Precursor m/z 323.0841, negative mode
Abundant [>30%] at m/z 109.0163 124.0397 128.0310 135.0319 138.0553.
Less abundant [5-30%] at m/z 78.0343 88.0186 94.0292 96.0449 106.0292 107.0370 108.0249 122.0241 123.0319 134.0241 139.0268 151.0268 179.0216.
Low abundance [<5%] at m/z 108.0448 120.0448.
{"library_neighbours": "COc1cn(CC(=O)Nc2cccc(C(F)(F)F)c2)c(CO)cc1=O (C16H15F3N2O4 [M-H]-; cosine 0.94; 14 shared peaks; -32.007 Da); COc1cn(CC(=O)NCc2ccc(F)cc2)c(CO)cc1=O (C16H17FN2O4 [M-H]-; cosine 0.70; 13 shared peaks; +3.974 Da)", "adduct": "[M-H]-", "candidate_formulas": "C15H14F2N2O4 (-2.4 ppm), C14H12N8S (+2.5 ppm), C7H16ClF3N6O3 (-3.3 ppm), C14H17F4O2P (+3.5 ppm), C10H20N4O4S2 (-3.8 ppm); 36 CHNOPSFCl formulas within 5 ppm", "formula": "C15H14F2N2O4", "smiles": "COc1cn(CC(=O)Nc2ccc(F)cc2F)c(CO)cc1=O", "instrument": "Orbitrap ID-X", "collision_energy": "60% (normalized)"}
